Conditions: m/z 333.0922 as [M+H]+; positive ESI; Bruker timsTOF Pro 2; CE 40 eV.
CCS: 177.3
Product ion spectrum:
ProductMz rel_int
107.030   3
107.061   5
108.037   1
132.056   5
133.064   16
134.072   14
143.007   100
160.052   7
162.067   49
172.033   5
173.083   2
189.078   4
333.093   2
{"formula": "C16H14ClFN4O", "smiles": "CN(Cc1ccc(Cl)c(F)c1)C(=O)c1cnc2c(cnn2C)c1"}
